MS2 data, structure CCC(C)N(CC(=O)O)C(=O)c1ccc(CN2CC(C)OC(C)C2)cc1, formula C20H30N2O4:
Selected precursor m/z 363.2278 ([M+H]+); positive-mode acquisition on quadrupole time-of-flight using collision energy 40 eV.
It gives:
m/z 91.054,100% 130.087,18% 118.041,6% 232.133,5% 84.081,5% 220.134,4% 105.070,4% 105.034,3%.
Collision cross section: 198.0
